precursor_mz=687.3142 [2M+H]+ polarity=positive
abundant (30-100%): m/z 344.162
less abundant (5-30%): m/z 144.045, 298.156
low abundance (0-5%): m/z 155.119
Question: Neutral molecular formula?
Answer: C18H21N3O4
Question: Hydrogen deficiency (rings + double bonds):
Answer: 10
Question: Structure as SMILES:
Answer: N#CCc1cccc(C(=O)N2CCN(C3(C(=O)O)CCOC3)CC2)c1
Question: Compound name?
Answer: 3-{4-[3-(cyanomethyl)benzoyl]piperazin-1-yl}oxolane-3-carboxylic acid
Question: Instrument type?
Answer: Bruker timsTOF Pro 2
Question: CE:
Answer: stepped 20/40/60 eV
Question: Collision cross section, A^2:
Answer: 245.5
